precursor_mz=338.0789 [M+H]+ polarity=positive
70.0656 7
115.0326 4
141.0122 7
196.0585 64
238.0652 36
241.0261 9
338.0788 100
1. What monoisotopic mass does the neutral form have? 337.0708
2. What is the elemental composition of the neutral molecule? C12H14F3N3O3S
3. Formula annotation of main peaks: 196.0585 C7H9F3NO2+, 141.0122 C5H5N2OS+, 115.0326 C4H7N2S+, 70.0656 C4H8N+
4. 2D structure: Cc1csc(NC(=O)C2CCCN2C(=O)OCC(F)(F)F)n1
5. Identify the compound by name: 2,2,2-trifluoroethyl 2-[(4-methyl-1,3-thiazol-2-yl)carbamoyl]pyrrolidine-1-carboxylate
6. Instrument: Bruker timsTOF Pro 2
7. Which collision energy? 20 eV
8. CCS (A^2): 169.3
